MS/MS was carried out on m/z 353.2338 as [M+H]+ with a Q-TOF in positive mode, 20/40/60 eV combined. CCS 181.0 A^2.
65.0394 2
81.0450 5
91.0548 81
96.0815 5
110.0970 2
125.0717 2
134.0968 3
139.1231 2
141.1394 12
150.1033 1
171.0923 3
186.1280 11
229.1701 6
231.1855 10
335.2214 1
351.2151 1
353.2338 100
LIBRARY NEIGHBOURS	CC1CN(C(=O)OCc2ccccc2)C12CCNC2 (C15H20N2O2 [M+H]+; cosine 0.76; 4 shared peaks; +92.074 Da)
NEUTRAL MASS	352.2263
CANDIDATE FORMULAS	C21H28N4O (+0.6 ppm), C21H36S2 (+1.9 ppm), C16H34FN2O3P (-7.3 ppm); 27 CHNOPSFCl formulas within 10 ppm
FORMULA	C21H28N4O
SMILES	CC12CN(Cc3ccccc3)CC1(C)CN(C(=O)CCc1cn[nH]c1)C2
